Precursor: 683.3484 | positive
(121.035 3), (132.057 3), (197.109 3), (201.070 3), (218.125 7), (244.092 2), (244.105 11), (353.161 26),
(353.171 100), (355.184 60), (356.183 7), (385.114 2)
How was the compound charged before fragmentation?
[2M+Na]+
Formula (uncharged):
C16H22N6O2
Number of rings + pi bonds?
9
Proposed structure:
Cc1nccc(NC(=O)NC2CCOC2c2c(C)nn(C)c2C)n1
MS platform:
Bruker timsTOF Pro 2
CE:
stepped 20/40/60 eV
Collision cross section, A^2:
260.0
